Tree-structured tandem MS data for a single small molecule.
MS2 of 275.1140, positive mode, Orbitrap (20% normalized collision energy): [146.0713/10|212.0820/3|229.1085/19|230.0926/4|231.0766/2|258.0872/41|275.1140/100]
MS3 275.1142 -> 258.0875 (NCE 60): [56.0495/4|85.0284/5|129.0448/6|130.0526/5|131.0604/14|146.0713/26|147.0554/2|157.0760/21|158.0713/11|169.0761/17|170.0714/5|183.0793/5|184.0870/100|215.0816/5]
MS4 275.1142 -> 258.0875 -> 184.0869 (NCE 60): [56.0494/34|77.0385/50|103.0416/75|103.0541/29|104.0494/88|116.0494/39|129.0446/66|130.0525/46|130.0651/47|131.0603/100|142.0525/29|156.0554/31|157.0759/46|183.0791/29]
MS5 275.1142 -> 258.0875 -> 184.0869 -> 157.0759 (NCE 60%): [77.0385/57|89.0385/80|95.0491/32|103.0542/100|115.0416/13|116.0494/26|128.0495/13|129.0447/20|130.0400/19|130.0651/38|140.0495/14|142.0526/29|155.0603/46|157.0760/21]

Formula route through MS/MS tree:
C13H15N4O3+ -(H3N)-> C13H12N3O3+ -(C2H2O3)-> C11H10N3+ -(CHN)-> C10H9N2+
Question: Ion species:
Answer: [M+H]+
Question: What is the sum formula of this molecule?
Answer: C13H14N4O3
Question: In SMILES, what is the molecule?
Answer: NC(=O)CCC(Nc1ncnc2ccccc12)C(=O)O
